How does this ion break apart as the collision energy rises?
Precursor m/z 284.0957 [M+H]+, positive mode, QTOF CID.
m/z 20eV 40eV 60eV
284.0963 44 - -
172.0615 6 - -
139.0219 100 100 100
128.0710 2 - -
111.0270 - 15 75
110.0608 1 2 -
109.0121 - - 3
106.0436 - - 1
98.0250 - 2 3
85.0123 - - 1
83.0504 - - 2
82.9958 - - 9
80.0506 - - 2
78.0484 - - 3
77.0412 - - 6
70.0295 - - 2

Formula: C13H17NO4S
Smiles: Cc1scc(C(=O)N2CCC(O)(C(=O)O)CC2)c1C
